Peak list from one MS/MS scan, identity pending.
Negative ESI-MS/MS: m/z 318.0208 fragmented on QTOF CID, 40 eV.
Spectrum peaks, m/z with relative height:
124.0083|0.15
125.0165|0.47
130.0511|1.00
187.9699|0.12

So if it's [M-H]-, the molecule itself is 318.0208 + 1.0073 = 319.0281 Da.
Mass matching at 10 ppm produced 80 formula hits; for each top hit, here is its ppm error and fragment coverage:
C12H14ClNO5S -0.1 ppm, 100%
C9H8F2N5O4P -0.4 ppm, 100%
C11H14NO6PS +0.4 ppm, 100%
C10H13N3O5S2 -5.0 ppm, 100%
The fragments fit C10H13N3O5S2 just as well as C12H14ClNO5S, but the true formula is C12H14ClNO5S (-0.1 ppm, RDBE 6).
Fragments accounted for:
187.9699 C7H5ClO2S-, loss of C5H8NO3
130.0511 C5H8NO3-, loss of C7H5ClO2S
125.0165 C7H6Cl-, loss of C5H7NO5S
124.0083 C2H6NO3S-, loss of C10H7ClO2
Explained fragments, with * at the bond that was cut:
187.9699 *S(=O)(=O)Cc1ccccc1Cl
130.0511 *N1CCOCC1C(=O)O
125.0165 *Cc1ccccc1Cl
Best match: 4-[(2-chlorophenyl)methanesulfonyl]morpholine-3-carboxylic acid (C12H14ClNO5S), SMILES O=C(O)C1COCCN1S(=O)(=O)Cc1ccccc1Cl
Positional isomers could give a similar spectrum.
